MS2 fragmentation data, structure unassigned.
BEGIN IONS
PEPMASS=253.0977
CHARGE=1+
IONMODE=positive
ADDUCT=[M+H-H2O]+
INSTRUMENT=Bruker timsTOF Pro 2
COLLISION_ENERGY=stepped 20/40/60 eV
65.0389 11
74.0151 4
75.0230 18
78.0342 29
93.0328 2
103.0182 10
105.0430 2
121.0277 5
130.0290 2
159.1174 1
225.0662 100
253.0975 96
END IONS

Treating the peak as [M+H-H2O]+ leaves a neutral of 253.0977 + 17.0033 = 270.1010 Da.
Mass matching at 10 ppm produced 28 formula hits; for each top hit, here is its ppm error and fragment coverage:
C15H14N2O3 +2.0 ppm, 98%
C12H15FN2O4 -2.2 ppm, 99%
C10H15ClN6O +5.2 ppm, 98%
C9H15N6O2P +5.8 ppm, 98%
C8H11FN8O2 +7.7 ppm, 98%
Fragment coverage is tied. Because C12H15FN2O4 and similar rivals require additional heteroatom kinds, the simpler C15H14N2O3 is chosen (+2.0 ppm; RDBE 10).
Can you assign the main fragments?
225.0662 C13H9N2O2+, loss of ethylene (C2H4)
121.0277 C7H5O2+, loss of C8H8N2
103.0182 C7H3O+, loss of C8H10N2O
78.0342 C5H4N+, loss of C10H9NO2
75.0230 C6H3+, loss of C9H10N2O2
74.0151 C6H2+, loss of C9H11N2O2
The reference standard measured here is ethyl 4-(pyridine-2-amido)benzoate, C15H14N2O3, C(=O)(Nc1ccc(C(=O)OCC)cc1)c1ccccn1.
